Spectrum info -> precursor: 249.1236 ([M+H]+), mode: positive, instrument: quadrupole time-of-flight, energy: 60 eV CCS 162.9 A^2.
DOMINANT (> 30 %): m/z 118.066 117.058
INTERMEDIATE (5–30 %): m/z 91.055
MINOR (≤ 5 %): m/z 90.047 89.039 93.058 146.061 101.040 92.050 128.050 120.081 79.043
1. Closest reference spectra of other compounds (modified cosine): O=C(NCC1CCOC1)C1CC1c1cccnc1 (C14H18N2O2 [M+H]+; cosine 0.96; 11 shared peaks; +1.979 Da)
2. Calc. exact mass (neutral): 248.1161
3. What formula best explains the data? C13H16N2O3
4. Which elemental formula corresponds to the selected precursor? C13H17N2O3+
5. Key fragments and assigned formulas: 118.066 C8H8N+, 117.058 C8H7N+, 91.055 C7H7+, 90.047 C7H6+, 89.039 C7H5+
6. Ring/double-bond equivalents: 7
7. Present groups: carboxylic acid, amide, pyridine
8. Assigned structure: CC(C(=O)O)N(C)C(=O)C1CC1c1cccnc1
9. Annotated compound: 2-{N-methyl-1-[2-(pyridin-3-yl)cyclopropyl]formamido}propanoic acid
